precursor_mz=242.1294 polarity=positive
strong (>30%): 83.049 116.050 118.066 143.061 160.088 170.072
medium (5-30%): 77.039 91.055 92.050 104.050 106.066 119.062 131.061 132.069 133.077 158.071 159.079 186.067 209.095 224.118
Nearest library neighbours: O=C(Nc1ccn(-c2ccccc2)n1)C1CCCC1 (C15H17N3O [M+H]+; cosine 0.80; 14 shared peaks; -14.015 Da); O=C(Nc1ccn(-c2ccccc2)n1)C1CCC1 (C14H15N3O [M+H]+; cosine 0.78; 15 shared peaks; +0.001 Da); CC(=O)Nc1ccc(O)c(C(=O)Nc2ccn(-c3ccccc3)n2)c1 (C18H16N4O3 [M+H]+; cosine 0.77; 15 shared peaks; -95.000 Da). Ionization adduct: [M+H]+. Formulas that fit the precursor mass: C14H15N3O (+2.5 ppm), C12H20NO2P (-4.3 ppm), C7H12FN9 (+8.9 ppm); 11 CHNOPSFCl formulas within 10 ppm. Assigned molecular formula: C14H15N3O. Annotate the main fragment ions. 224.118 C14H14N3+, 170.072 C10H8N3+, 160.088 C9H10N3+, 143.061 C9H7N2+, 83.049 C5H7O+. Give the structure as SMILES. CC1CC1C(=O)Nc1ccn(-c2ccccc2)n1. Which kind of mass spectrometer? Bruker timsTOF Pro 2. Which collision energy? 40 eV. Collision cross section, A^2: 157.9.
